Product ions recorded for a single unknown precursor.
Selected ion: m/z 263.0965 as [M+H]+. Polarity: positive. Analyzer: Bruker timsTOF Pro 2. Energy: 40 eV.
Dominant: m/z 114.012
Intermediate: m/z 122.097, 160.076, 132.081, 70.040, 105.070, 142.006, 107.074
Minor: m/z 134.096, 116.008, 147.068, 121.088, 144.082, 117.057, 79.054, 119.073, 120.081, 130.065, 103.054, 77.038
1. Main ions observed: 160.076 C10H10NO+; 142.006 C4H4N3OS+; 132.081 C9H10N+; 122.097 C8H12N+; 114.012 C3H4N3S+; 107.074 C7H9N+; 105.070 C8H9+; 70.040 C2H4N3+
2. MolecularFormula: C12H14N4OS
3. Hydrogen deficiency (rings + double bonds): 8
4. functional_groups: amide, thioether, benzene ring
5. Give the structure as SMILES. Cc1ccc(C)c(NC(=O)CSc2nnc[nH]2)c1
